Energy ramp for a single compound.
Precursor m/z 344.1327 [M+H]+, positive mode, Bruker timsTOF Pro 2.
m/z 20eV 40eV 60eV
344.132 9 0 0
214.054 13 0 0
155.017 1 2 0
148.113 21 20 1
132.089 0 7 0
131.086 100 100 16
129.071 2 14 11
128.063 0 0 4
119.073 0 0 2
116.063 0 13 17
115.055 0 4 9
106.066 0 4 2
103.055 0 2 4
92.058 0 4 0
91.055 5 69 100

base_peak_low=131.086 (C10H11+); base_peak_high=91.055 (C7H7+)
For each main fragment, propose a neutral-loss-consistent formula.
214.054 C9H12NO3S+; 148.113 C10H14N+; 131.086 C10H11+; 129.071 C10H9+; 116.063 C9H8+; 91.055 C7H7+
Based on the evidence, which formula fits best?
C19H21NO3S
What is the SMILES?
Cc1cccc(S(=O)(=O)CC(=O)NC(c2ccccc2)C2CC2)c1
